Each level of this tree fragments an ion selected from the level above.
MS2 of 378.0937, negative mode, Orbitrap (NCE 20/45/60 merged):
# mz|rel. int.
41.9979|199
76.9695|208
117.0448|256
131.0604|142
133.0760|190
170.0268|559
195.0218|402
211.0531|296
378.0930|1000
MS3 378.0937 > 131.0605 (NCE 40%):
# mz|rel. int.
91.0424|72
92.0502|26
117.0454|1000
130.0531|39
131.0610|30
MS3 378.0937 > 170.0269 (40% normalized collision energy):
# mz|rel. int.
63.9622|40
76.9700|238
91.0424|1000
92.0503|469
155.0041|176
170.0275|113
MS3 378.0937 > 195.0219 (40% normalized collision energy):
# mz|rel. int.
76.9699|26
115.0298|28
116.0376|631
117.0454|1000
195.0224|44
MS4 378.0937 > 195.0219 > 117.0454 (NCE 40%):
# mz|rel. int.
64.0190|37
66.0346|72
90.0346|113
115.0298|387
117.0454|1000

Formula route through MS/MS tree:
C17H20N3O3S2- -(C9H13NO3S2)-> C8H7N2-
C17H20N3O3S2- -(C10H12N2OS)-> C7H8NO2S-
C17H20N3O3S2- -(C9H13NOS)-> C8H7N2O2S-
adduct: [M-H]-
formula: C17H21N3O3S2
smiles: c1c(C(=O)NN=C(C)c2ccc(NS(C)(=O)=O)cc2)csc1CCC
name: N-(4-{N-[(5-propyl-3-thienyl)carbonyl]ethanehydrazonoyl}phenyl)methanesulfonamide
